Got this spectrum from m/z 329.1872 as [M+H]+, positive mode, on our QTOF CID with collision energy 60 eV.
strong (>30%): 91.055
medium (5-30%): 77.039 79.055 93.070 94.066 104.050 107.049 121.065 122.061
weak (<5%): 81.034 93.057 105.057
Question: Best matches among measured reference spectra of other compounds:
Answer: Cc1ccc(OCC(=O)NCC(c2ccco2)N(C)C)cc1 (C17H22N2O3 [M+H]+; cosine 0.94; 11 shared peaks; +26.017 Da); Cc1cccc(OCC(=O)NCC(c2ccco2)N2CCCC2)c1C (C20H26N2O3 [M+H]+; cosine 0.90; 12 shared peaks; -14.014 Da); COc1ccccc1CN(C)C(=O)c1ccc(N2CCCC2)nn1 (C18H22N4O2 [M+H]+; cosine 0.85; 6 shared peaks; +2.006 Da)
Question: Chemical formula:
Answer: C19H24N2O3
Question: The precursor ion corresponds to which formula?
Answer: C19H25N2O3+
Question: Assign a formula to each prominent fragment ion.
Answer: 122.061 C7H8NO+; 104.050 C7H6N+; 93.070 C7H9+; 91.055 C7H7+; 77.039 C6H5+
Question: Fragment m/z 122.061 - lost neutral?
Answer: C12H17NO2
Question: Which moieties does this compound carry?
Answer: amide; tertiary amine; benzene ring; pyrrolidine; furan
Question: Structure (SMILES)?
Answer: Cc1ccc(OCC(=O)NCC(c2ccco2)N2CCCC2)cc1
